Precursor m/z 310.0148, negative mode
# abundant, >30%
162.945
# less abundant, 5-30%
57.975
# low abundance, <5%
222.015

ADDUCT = [M-H]-
FORMULA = C12H13N3OS3
SMILES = O=C(CCSc1nc(SC)ns1)Nc1ccccc1
INSTRUMENT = Orbitrap ID-X
COLLISION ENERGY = NCE 20
